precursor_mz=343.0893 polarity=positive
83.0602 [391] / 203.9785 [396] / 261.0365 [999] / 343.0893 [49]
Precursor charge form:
[M+H]+
Formula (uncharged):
C13H18N4O3S2
Precursor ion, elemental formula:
C13H19N4O3S2+
Annotated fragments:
261.0365 C9H13N2O3S2+, 203.9785 C6H6NO3S2+, 83.0602 C4H7N2+
What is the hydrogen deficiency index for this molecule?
7
Which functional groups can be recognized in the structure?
amide; sulfonamide; thiophene; imidazole
Q: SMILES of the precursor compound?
Cc1cc(S(N)(=O)=O)sc1C(=O)NCCCn1ccnc1C
MS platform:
Orbitrap ID-X
Which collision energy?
NCE 30%
